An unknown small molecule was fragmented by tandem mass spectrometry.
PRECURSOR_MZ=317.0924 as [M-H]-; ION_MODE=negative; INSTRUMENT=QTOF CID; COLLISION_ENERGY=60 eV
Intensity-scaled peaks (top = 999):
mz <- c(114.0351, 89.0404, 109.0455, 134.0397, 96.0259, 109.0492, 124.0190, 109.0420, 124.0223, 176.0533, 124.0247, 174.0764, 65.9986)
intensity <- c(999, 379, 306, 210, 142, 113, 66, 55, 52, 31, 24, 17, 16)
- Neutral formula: C14H14F4N2O2
- Predicted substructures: amide; lactam; benzene ring; trifluoromethyl; aryl fluoride
- What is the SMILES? Cc1ccc(F)cc1C(=O)NC1CC(=O)N(CC(F)(F)F)C1
- Molecule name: 5-fluoro-2-methyl-N-[5-oxo-1-(2,2,2-trifluoroethyl)pyrrolidin-3-yl]benzamide
